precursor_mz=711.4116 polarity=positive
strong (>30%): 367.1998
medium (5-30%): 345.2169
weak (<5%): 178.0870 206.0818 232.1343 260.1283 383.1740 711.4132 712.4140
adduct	[2M+Na]+
formula	C20H28N2O3
fragments	367.1998 C20H28N2NaO3+, 260.1283 C15H18NO3+
smiles	Cc1ccc(N(CC(=O)N2CCCCC2)C(=O)COCC2CC2)cc1
instrument	Bruker timsTOF Pro 2
collision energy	stepped 20/40/60 eV
ccs	275.9
